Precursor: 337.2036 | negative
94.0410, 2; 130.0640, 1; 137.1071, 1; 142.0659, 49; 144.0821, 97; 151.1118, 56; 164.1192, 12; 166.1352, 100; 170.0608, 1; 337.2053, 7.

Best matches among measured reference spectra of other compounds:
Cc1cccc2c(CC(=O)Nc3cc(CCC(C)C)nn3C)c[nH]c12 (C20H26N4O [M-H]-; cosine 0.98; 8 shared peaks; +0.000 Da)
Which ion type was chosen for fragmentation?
[M-H]-
neutral_monoisotopic_mass:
338.2107
State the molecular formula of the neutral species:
C20H26N4O
Ion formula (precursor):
C20H25N4O-
Fragmentation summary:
166.1352 C9H16N3-; 164.1192 C9H14N3-; 144.0821 C10H10N-; 142.0659 C10H8N-
What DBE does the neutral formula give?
10
What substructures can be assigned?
amide, benzene ring, indole, pyrazole
What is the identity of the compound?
2-(6-methyl-1H-indol-3-yl)-N-[1-methyl-3-(3-methylbutyl)-1H-pyrazol-5-yl]acetamide
What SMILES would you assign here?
Cc1ccc2c(CC(=O)Nc3cc(CCC(C)C)nn3C)c[nH]c2c1
Instrument:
Bruker timsTOF Pro 2
Collision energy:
40 eV
Collision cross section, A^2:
193.1
